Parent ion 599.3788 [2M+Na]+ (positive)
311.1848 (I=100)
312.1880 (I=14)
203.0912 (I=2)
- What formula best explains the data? C16H24N4O
- MS2 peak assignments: 311.1848 C16H24N4NaO+
- Present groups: amide
- Molecular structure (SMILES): Cc1c(C(=O)N2CC(C3CC3)C2C2CC2)nnn1C(C)C
- Instrument: Bruker timsTOF Pro 2
- Energy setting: 20 eV
- CCS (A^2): 259.6
